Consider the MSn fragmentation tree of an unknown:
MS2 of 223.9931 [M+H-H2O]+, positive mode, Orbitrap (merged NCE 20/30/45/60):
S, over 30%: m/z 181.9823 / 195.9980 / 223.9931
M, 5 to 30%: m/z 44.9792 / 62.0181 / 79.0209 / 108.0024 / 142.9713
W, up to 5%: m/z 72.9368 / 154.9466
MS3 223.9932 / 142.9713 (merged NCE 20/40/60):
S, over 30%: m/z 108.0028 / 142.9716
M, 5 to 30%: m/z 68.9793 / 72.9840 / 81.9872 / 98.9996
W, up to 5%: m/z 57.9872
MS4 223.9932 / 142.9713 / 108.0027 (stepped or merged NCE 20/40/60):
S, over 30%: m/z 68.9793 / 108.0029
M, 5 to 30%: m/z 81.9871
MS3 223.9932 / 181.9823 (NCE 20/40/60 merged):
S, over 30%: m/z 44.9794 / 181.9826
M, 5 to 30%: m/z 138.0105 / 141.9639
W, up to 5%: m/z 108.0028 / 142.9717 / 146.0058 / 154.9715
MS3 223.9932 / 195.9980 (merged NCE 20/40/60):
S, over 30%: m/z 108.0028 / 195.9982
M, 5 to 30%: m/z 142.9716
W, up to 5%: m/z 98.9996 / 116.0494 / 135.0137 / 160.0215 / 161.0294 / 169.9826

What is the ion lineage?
C10H7ClNOS+, minus C2H2O gives C8H5ClNS+
C10H7ClNOS+, minus CO gives C9H7ClNS+
So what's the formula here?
C10H8ClNO2S
In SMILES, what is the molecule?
O=C(O)CCc1nc2cc(Cl)ccc2s1
